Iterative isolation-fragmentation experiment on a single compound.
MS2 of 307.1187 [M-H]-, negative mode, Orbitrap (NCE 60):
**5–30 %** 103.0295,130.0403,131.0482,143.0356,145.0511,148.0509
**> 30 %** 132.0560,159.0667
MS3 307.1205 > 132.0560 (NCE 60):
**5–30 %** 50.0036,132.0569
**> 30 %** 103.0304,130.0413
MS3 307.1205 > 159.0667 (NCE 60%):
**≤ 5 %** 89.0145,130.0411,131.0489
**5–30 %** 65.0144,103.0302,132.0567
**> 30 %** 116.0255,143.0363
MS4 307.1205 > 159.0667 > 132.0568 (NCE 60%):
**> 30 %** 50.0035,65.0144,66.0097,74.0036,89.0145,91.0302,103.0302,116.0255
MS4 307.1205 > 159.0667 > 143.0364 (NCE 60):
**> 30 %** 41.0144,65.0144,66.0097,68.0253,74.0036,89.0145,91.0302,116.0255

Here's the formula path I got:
C17H15N4O2- -(C10H9NO2)-> C7H6N3-
C17H15N4O2- -(C9H8O2)-> C8H7N4- -(CHN)-> C7H6N3-
C17H15N4O2- -(C9H8O2)-> C8H7N4- -(CH4)-> C7H3N4-
Q: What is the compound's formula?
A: C17H16N4O2
Q: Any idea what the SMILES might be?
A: OC(CNc1ncnc2ncccc12)c1ccc2c(c1)CCO2
